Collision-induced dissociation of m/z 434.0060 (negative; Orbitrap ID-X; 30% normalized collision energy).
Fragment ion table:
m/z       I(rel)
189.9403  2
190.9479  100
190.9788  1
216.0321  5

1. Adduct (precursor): [M-H]-
2. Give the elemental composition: C17H19Cl2NO4S2
3. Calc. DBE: 8
4. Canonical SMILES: COc1ccc(S(=O)(=O)NCCSCc2ccc(Cl)cc2Cl)cc1OC
5. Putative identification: N-{2-[(2,4-dichlorobenzyl)sulfanyl]ethyl}-3,4-dimethoxybenzenesulfonamide
